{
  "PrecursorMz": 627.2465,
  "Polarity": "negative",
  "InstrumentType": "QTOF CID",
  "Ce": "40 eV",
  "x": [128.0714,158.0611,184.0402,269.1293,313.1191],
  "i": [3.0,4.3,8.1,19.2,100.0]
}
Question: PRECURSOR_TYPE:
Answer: [2M-H]-
Question: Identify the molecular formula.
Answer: C17H18N2O4
Question: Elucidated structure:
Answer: O=C(O)C1CCCN(C(=O)Cn2ccc(=O)c3ccccc32)C1
